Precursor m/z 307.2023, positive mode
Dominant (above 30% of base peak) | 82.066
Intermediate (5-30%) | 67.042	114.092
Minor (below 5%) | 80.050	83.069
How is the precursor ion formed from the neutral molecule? [M+H]+. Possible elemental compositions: C17H26N2O3 (+2.2 ppm), C15H28F2N2S (+2.9 ppm), C12H27ClN6O (+5.0 ppm), C17H26F4 (-6.7 ppm); 14 CHNOPSFCl formulas within 10 ppm. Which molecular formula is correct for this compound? C17H26N2O3. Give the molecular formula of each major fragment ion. 114.092 C6H12NO+, 82.066 C5H8N+, 80.050 C5H6N+, 67.042 C4H5N+. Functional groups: amide, methoxy, tertiary amine, benzene ring, pyrrolidine. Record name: (2S,4S)-4-methoxy-N-[2-(2-methoxy-5-methylphenyl)ethyl]-1-methylpyrrolidine-2-carboxamide. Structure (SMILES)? COc1ccc(C)cc1CCNC(=O)C1CC(OC)CN1C. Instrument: Bruker timsTOF Pro 2. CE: 60 eV. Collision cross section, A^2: 172.9.
